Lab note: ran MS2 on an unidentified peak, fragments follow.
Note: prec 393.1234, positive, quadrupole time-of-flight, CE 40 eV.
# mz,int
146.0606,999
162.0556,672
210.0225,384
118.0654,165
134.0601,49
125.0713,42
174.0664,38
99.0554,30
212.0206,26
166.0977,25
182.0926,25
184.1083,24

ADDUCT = [M+H]+
FORMULA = C17H20N4O5S
RDBE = 10
GROUPS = lactam; sulfonamide; benzene ring; morpholine
SMILES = CCc1nnc(C2CN(S(=O)(=O)c3ccc4c(c3)CCC(=O)N4)CCO2)o1
